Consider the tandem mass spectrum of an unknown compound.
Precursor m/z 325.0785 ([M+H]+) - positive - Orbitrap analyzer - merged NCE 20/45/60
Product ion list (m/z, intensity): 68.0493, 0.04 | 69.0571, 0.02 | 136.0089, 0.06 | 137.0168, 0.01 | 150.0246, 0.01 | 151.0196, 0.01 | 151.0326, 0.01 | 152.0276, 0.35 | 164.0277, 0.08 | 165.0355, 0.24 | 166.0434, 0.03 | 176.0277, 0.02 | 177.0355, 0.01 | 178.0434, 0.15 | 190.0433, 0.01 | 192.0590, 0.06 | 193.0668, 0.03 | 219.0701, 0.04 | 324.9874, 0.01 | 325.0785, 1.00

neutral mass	324.0715
formula	C13H16N4O2S2
rdbe	8
smiles	S(=O)(=O)(C1CC1)N1CCN(c2ncnc3sccc23)CC1
